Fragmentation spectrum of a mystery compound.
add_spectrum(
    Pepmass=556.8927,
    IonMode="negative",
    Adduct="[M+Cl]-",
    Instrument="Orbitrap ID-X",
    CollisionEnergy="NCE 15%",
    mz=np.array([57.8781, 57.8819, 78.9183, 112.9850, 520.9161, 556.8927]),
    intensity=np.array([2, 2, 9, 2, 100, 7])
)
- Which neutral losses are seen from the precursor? ClH (hydrogen chloride) to 520.9161
- Formula: C20H16Br2N2O3S
- State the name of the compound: RS-1
- Output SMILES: O=C(Nc1ccc(Br)cc1)c1ccc(Br)c(S(=O)(=O)NCc2ccccc2)c1
